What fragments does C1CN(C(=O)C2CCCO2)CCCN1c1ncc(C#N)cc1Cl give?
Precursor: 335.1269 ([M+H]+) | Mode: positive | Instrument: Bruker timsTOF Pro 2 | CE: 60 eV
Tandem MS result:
mz,intensity
71.050,63
92.037,3
103.030,12
117.044,2
131.049,2
136.991,17
139.006,12
144.057,2
153.022,15
154.016,6
154.021,3
156.057,3
164.003,5
166.017,100
178.017,4
180.033,42
191.027,2
192.032,4
194.049,8
206.048,4
